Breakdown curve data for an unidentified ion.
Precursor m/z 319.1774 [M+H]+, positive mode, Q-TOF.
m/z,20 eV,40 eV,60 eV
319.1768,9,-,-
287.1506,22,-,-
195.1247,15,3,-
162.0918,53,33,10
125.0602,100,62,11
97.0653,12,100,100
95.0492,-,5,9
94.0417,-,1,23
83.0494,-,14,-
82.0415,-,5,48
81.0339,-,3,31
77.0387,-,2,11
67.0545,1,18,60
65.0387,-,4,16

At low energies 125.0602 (C7H9O2+) dominates the spectrum; 97.0653 (C6H9O+) does so at high energies.
MS2 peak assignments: 287.1506 C15H19N4O2+, 195.1247 C9H15N4O+, 162.0918 C10H12NO+, 125.0602 C7H9O2+, 97.0653 C6H9O+, 94.0417 C4H4N3+, 83.0494 C5H7O+, 82.0415 C3H4N3+. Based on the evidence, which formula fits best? C16H22N4O3. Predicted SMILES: COCc1ccc(CN2CCC(n3ccc(NC(C)=O)n3)C2)o1.
